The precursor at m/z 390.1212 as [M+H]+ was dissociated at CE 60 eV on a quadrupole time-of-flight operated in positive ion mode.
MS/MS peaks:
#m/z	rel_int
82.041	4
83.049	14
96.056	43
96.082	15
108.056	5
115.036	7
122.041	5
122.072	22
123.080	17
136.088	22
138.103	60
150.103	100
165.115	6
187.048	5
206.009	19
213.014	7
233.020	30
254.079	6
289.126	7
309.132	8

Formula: C15H18F3N5O2S
Smiles: NS(=O)(=O)c1ccc(NCc2nnc3n2CCCCC3)c(C(F)(F)F)c1
